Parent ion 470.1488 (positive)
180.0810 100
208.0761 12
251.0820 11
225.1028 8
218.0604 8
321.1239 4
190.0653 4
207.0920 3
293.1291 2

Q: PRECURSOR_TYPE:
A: [M+H]+
Q: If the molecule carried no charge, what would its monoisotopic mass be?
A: 469.1425
Q: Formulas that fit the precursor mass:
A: C17H30Cl2N5O4P (+0.6 ppm), C22H20F5N3O3 (-2.0 ppm), C13H32ClN5O7S2 (-3.5 ppm), C12H24ClF4N9O2S (+3.6 ppm); 148 CHNOPSFCl formulas within 5 ppm
Q: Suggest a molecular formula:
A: C22H20F5N3O3
Q: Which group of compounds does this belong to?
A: Organoheterocyclic compounds > Benzazepines > Dibenzazepines
Q: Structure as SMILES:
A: CC(C)(C(=O)NCC(F)(F)C(F)(F)F)C(=O)NC1C(=O)Nc2ccccc2-c2ccccc21
Q: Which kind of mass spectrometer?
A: Orbitrap ID-X
Q: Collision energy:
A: NCE 30%
